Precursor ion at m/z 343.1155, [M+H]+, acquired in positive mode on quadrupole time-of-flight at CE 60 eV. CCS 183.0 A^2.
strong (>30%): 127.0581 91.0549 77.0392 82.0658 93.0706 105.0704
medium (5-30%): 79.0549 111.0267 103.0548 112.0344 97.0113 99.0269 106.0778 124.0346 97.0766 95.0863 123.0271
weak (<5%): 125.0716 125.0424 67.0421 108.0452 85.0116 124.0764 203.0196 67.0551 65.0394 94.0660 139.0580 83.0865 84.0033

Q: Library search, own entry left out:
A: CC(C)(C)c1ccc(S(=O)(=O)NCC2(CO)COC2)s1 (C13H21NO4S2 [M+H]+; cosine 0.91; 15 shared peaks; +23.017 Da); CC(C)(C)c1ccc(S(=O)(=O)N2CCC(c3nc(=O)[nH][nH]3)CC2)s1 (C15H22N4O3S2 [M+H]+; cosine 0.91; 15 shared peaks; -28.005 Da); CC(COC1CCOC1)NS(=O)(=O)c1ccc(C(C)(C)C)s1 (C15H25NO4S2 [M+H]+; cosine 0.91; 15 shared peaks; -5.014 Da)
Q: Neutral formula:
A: C15H22N2O3S2
Q: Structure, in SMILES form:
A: Cc1noc(C)c1CCNS(=O)(=O)c1ccc(C(C)(C)C)s1
